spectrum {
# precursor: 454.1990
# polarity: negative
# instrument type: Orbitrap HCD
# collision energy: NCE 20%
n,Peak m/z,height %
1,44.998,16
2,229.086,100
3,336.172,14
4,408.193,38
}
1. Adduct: [M+HCOO]-
2. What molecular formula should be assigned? C23H27N3O4
3. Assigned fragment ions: 408.193 C23H26N3O4-, 336.172 C20H22N3O2-, 229.086 C14H13O3-
4. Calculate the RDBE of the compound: 12
5. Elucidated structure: Cc1c(OC(C)C(=O)NCCCn2ccnc2)ccc2c3c(c(=O)oc12)CCCC3
